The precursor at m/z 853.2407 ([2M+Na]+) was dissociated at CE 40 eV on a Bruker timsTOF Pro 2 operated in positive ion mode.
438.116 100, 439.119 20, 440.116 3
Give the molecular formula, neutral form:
C22H22FNO4S
